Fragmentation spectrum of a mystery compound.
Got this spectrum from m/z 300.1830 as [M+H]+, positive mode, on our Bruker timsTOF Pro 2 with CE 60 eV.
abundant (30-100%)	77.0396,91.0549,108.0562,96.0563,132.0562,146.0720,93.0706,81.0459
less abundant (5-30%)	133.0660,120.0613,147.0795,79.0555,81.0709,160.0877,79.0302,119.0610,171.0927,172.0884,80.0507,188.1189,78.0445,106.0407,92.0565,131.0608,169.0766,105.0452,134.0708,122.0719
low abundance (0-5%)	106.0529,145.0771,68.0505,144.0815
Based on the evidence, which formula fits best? C16H21N5O
Suggested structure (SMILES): CC(C)c1noc(C23CCCC2CN(c2cccnn2)C3)n1
